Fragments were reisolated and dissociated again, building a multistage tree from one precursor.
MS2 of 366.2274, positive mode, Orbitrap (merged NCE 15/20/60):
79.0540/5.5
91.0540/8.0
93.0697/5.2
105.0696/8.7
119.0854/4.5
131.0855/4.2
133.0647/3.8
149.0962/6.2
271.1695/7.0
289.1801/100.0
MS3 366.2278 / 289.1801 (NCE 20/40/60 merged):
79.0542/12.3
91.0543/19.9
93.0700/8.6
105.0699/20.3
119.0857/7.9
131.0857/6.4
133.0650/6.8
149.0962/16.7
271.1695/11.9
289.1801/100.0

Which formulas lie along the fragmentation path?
C20H32NO5+, minus C2H7NO2 gives C18H25O3+
What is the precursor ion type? [M+NH4]+. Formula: C20H28O5. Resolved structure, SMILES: CCC=CCC1C(=O)C=CC1(CCCCC1CCC(=O)O1)OC(C)=O.
